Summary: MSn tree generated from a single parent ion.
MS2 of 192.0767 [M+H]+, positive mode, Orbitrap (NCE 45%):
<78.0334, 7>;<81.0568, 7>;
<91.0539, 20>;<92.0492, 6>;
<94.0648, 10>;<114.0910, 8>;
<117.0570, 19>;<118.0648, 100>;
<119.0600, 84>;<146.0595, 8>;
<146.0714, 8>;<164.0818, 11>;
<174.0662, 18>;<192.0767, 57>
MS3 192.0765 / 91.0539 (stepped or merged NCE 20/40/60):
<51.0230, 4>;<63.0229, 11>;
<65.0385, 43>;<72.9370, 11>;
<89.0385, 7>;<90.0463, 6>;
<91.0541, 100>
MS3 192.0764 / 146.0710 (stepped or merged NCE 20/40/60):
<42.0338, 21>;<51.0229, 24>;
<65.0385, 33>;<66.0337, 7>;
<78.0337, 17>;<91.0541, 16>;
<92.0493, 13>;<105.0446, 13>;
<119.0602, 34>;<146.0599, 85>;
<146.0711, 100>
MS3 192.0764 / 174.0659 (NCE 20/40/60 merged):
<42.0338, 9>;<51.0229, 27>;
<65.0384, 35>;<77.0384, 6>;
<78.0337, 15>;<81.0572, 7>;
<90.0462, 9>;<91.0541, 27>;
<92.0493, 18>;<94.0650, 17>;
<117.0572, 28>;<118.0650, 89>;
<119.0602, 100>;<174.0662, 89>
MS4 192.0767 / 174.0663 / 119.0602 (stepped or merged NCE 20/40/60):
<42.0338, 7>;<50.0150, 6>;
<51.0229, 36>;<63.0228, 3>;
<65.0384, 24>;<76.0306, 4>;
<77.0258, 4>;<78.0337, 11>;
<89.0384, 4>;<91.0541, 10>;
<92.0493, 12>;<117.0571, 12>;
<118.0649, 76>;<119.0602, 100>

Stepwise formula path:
C9H10N3O2+, minus CH2O2 gives C8H8N3+
C9H10N3O2+, minus H2O gives C9H8N3O+, minus C2HNO gives C7H7N2+
Give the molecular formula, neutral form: C9H9N3O2
Proposed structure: Cn1ccc(-c2cc(C(=O)O)[nH]n2)c1
